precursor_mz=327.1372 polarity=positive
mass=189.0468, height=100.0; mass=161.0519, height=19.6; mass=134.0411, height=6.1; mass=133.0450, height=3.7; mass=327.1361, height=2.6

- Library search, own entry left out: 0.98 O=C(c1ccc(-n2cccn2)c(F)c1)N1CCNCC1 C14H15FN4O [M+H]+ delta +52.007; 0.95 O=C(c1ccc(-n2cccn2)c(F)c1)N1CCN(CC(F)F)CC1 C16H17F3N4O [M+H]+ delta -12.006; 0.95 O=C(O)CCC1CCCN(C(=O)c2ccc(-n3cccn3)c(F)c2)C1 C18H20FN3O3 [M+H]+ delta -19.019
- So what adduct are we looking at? [M+H]+
- Which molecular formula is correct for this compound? C16H15FN6O
- Fragment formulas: 189.0468 C10H6FN2O+, 161.0519 C9H6FN2+, 134.0411 C8H5FN+
- Report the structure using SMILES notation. Cc1nnc2n1CCN(C(=O)c1ccc(-n3cccn3)c(F)c1)C2
- Which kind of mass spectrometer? Bruker timsTOF Pro 2
- Energy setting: 40 eV
- CCS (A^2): 181.9
